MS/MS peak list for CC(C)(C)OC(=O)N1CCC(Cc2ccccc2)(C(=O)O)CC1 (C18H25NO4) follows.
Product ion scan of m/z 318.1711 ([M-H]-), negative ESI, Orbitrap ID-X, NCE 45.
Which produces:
tall [30-100%]: 57.0340 [C3H5O-], 73.0652 [C4H9O-], 218.1175 [C13H16NO2-] | medium [5-30%]: 172.0758 [C11H10NO-], 318.1697 [C18H24NO4-] | short [0-5%]: 108.0448 [C6H6NO-], 172.1122 [C12H14N-], 200.1069 [C13H14NO-]
